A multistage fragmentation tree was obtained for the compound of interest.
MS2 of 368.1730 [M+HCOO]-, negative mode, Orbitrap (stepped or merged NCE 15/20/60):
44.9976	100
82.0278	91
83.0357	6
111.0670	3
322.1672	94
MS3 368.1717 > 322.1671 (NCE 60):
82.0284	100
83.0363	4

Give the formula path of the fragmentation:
C19H22N5O3- -(CH2O2)-> C18H20N5O-
formula: C18H21N5O
smiles: CCOc1ccc(CNc2ccc(CNc3ncn[nH]3)cc2)cc1
